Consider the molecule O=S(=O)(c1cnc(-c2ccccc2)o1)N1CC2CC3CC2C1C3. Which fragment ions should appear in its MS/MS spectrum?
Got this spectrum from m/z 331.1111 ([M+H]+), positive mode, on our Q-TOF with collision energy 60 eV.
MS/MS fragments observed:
77.040 : 850 = C6H5+, 79.055 : 195 = C6H7+, 80.051 : 91, 89.039 : 37 = C7H5+, 90.047 : 38 = C7H6+, 91.055 : 503 = C7H7+, 94.066 : 39, 104.050 : 964, 105.035 : 1000, 105.070 : 33 = C8H9+, 107.086 : 46 = C8H11+, 116.051 : 95 = C8H6N+, 117.058 : 191 = C8H7N+, 118.066 : 75 = C8H8N+, 122.097 : 79 = C8H12N+, 136.113 : 61, 145.053 : 290 = C9H7NO+, 146.061 : 640 = C9H8NO+, 225.033 : 32 = C9H9N2O3S+, 239.155 : 29
